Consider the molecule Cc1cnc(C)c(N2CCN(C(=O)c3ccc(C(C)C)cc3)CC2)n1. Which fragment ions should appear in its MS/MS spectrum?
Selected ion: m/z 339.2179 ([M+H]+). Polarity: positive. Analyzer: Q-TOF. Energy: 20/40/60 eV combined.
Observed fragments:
91.055 / 169 "C7H7+",
109.077 / 41 "C6H9N2+",
119.086 / 78 "C9H11+",
147.082 / 999 "C10H11O+",
216.139 / 36 "C14H18NO+",
339.218 / 641 "C20H27N4O+"
Collision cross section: 182.7
